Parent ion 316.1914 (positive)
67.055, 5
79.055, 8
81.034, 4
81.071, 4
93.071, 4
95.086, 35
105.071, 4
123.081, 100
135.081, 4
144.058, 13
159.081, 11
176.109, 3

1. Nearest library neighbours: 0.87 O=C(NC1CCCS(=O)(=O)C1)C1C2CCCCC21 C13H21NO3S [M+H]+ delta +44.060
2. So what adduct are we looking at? [M+H]+
3. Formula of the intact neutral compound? C19H25NO3
4. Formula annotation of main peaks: 159.081 C11H11O+; 144.058 C10H8O+; 135.081 C9H11O+; 123.081 C8H11O+; 95.086 C7H11+; 81.034 C5H5O+; 79.055 C6H7+; 67.055 C5H7+
5. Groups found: amide; alcohol; methoxy; benzene ring; pyrrolidine
6. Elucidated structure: C1(O)CC(c2cccc(OC)c2)N(C(=O)C=C2CCCCC2)C1
7. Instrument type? Bruker timsTOF Pro 2
8. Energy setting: 40 eV
9. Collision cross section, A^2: 174.4
